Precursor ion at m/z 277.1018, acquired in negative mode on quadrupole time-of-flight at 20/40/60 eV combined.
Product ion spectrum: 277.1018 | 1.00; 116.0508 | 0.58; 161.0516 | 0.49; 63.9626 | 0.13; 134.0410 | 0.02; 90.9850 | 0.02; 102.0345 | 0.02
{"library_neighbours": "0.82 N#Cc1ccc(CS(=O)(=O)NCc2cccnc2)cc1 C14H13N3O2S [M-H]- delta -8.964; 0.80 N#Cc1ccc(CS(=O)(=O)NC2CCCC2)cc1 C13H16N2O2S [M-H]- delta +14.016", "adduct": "[M-H]-", "neutral_mass": "278.1089", "formula": "C14H18N2O2S", "fragments": "161.0516 C6H11NO2S-; 116.0508 C8H6N-; 63.9626 O2S-", "groups": "nitrile; sulfonamide; benzene ring", "smiles": "N#Cc1ccccc1CS(=O)(=O)NC1CCCCC1"}
